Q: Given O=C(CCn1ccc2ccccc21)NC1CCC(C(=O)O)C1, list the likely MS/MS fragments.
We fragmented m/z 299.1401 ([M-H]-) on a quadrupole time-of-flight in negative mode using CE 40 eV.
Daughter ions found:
intense (>30%): [116.051, 128.073]
moderate (5-30%): [138.094]
faint (<5%): [70.030]
Ion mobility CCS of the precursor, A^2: 184.1
